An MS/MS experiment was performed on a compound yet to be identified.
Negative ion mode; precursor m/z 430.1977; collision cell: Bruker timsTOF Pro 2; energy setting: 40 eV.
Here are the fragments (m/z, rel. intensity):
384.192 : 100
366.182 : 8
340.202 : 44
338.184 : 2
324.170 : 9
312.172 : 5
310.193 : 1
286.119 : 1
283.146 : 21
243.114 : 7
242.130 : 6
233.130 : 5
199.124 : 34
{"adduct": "[M+HCOO]-", "formula": "C21H27N3O4", "name": "3-[3,5-dimethyl-1-(4-{[1-(oxolan-3-yl)ethyl]carbamoyl}phenyl)-1H-pyrazol-4-yl]propanoic acid", "smiles": "Cc1nn(-c2ccc(C(=O)NC(C)C3CCOC3)cc2)c(C)c1CCC(=O)O"}
